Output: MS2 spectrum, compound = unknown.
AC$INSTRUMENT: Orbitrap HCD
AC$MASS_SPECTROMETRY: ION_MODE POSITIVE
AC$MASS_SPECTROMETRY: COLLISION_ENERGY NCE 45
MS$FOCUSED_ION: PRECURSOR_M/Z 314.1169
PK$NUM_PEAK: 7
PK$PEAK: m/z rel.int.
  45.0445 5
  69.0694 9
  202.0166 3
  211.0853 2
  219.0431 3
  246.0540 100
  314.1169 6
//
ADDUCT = [M+H]+
FORMULA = C16H16ClN5
SMILES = Clc1ccccc1-n1ncc2c(NC3CCCC3)ncnc21
